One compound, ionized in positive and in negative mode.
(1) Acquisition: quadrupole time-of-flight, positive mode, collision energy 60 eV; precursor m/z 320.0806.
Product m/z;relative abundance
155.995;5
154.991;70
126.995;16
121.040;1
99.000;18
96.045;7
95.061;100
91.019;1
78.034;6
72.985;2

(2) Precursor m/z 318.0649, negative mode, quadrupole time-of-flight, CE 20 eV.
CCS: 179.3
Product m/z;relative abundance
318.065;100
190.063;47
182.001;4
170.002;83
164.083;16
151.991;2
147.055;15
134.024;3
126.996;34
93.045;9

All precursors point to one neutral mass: 319.0733 from 320.0806 as [M+H]+; 319.0722 from 318.0649 as [M-H]-.
FORMULA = C15H14ClN3O3
FRAGMENTS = from the [M-H]- precursor, 190.063 C9H8N3O2-, 170.002 C7H5ClNO2-, 164.083 C8H10N3O-, 147.055 C8H7N2O-, 126.996 C6H4ClO-
SMILES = O=C(CCNC(=O)c1ccc(O)c(Cl)c1)Nc1ccncc1
